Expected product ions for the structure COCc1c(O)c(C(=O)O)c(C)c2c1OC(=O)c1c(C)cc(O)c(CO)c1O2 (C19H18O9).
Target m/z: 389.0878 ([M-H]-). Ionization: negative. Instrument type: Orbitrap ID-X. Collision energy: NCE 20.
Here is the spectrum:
abundant	313.070 [C17H13O6-]	357.059 [C18H13O8-]	371.075 [C19H15O8-]
less abundant	295.059 [C17H11O5-]	327.085 [C18H15O6-]	339.048 [C18H11O7-]	389.085 [C19H17O9-]
low abundance	241.050	251.070	259.060	283.096 [C17H15O4-]
